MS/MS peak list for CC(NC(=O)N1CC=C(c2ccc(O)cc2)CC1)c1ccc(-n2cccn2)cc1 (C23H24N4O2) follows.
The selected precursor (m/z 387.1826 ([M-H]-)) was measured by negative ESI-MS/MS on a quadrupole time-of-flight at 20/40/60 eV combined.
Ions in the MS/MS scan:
145.065  17, 171.111  3, 174.092  100, 233.119  3, 341.196  68
CCS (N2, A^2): 216.9
